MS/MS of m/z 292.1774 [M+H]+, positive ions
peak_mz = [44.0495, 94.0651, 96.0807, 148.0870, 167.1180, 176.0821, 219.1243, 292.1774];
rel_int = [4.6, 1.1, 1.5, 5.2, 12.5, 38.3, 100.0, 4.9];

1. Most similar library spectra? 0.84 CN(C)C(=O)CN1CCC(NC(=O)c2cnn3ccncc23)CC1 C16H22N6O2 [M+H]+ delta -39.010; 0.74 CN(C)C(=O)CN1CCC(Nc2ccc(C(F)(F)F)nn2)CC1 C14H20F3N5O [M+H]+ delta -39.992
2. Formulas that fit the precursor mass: C11H22FN5O3 (-1.9 ppm), C14H21N5O2 (+2.1 ppm), C14H29NOS2 (+3.7 ppm), C13H26ClN3O2 (-4.2 ppm), C9H22ClN9 (+5.0 ppm); 6 CHNOPSFCl formulas within 5 ppm
3. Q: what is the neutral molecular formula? C14H21N5O2
4. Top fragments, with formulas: 219.1243 C11H15N4O+, 176.0821 C9H10N3O+, 167.1180 C9H15N2O+, 148.0870 C8H10N3+, 44.0495 C2H6N+
5. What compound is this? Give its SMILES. CN(C)C(=O)CN1CCC(NC(=O)c2ccnnc2)CC1
6. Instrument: Orbitrap ID-X
7. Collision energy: NCE 30
